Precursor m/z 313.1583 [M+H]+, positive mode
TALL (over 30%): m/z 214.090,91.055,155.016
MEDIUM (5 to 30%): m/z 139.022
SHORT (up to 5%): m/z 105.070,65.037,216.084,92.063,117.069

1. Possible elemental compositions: C15H24N2O3S (+0.8 ppm), C13H26F2N2S2 (+1.5 ppm), C14H26ClFO4 (+2.1 ppm), C16H17FN6 (+3.7 ppm), C9H25N6O2PS (+4.1 ppm); 36 CHNOPSFCl formulas within 10 ppm
2. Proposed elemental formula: C15H24N2O3S
3. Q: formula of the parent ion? C15H25N2O3S+
4. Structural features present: sulfone, urea, benzene ring
5. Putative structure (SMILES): Cc1ccc(S(=O)(=O)CC(C)NC(=O)NC(C)(C)C)cc1
6. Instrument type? Bruker timsTOF Pro 2
7. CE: 20/40/60 eV combined
8. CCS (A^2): 257.7
